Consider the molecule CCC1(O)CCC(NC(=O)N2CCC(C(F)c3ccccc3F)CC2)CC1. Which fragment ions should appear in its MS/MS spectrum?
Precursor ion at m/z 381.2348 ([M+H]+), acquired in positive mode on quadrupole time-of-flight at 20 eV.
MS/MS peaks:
192.1190 100
212.1254 5
235.1239 4
238.1045 7
343.2184 3
361.2288 5
363.2243 38
381.2344 66
